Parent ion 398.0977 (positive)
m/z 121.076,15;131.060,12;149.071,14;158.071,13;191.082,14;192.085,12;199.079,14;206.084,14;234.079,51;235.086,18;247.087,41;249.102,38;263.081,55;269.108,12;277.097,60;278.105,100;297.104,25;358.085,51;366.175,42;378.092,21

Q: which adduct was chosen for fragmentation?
[M+H]+
Formula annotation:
C17H17F2N3O4S
Annotated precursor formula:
C17H18F2N3O4S+
Inferred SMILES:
COc1ccc(C(F)(F)C(=O)Nc2ccc3c(c2)N(S(N)(=O)=O)CC3)cc1
MS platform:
Orbitrap ID-X, MSn scans merged into one pseudo-MS2
Which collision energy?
stepped or merged NCE 15/20/40/60
